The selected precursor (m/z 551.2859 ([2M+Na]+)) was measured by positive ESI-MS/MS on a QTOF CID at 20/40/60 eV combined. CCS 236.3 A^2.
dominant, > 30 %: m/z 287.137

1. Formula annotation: C14H20N2O3
